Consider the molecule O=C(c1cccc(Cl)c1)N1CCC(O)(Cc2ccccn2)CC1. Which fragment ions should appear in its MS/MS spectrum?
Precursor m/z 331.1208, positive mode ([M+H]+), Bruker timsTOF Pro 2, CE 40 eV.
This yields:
msms <- data.frame(mz = c(158.0971, 138.9954, 146.0973, 130.0659, 143.0738, 111.0003, 117.0582, 93.0580),
  intensity = c(100, 51, 24, 18, 15, 11, 9, 8),
  annotation = c("C11H12N+", "C7H4ClO+", "C10H12N+", "C9H8N+", "C10H9N+", "C6H4Cl+", "C8H7N+", "C6H7N+"))
CCS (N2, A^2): 176.2
